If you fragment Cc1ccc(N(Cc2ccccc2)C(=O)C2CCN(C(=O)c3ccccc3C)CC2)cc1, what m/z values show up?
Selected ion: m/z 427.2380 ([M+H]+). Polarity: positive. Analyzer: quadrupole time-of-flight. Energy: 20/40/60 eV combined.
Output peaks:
strong (>30%): 91.054 [C7H7+] 119.050 [C8H7O+] 427.239 [C28H31N2O2+]
medium (5-30%): 230.118 [C14H16NO2+]
weak (<5%): 198.128 [C14H16N+] 202.123 [C13H16NO+]
Collision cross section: 210.8
